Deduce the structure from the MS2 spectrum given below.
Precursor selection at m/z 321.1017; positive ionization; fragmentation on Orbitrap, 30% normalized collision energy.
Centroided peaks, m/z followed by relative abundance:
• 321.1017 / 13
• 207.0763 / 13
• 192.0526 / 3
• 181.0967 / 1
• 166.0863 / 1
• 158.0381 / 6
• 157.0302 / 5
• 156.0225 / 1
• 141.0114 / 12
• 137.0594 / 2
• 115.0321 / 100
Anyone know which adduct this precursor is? [M+H]+
Which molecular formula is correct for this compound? C14H16N4O3S
Propose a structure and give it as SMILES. COc1cccc(C=NNC(=O)c2sc(N)nc2C)c1OC
